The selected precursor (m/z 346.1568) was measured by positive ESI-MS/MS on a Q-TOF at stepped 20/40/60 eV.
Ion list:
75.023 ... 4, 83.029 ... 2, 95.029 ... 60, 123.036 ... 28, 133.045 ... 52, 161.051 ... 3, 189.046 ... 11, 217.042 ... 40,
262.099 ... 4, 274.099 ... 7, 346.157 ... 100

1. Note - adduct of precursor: [M+H]+
2. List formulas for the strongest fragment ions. 274.099 C14H13FN3O2+, 262.099 C13H13FN3O2+, 217.042 C11H6FN2O2+, 189.046 C10H6FN2O+, 95.029 C6H4F+, 75.023 C6H3+
3. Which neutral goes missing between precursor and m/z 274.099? C4H8O
4. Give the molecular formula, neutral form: C18H20FN3O3
5. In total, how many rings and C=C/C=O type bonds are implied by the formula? 10
6. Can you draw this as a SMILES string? n1(-c2ccc(F)cc2)nc(C(=O)N(CC)CC2CCOC2)ccc1=O
